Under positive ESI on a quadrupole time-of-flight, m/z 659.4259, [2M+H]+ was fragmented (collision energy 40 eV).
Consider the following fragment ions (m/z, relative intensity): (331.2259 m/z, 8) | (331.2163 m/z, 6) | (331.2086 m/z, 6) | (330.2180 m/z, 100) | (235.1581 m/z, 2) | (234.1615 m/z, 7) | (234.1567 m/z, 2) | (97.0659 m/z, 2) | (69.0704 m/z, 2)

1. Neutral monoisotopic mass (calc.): 329.2103
2. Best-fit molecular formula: C19H27N3O2
3. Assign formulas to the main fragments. 330.2180 C19H28N3O2+, 234.1615 C13H20N3O+
4. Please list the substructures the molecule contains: amide, pyridine, piperidine
5. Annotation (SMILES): CCC1CC1C(=O)N1CCC(NC(=O)Cc2cncc(C)c2)CC1
